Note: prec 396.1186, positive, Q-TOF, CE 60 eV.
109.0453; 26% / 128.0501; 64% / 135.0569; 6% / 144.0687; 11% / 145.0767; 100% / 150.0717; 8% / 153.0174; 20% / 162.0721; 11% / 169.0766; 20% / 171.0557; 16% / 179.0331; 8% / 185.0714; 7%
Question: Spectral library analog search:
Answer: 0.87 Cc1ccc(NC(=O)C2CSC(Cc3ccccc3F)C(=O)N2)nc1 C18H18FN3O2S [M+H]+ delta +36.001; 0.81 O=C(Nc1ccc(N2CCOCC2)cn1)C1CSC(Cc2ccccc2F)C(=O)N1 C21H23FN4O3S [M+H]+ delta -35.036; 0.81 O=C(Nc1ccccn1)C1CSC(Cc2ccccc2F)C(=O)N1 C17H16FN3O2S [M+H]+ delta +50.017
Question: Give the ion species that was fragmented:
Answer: [M+H]+
Question: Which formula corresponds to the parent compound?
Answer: C21H18FN3O2S
Question: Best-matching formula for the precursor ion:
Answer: C21H19FN3O2S+
Question: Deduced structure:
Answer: O=C(Nc1ccc2ccccc2n1)C1CSC(Cc2ccccc2F)C(=O)N1
Question: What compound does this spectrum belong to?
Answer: 6-[(2-fluorophenyl)methyl]-5-oxo-N-(quinolin-2-yl)thiomorpholine-3-carboxamide
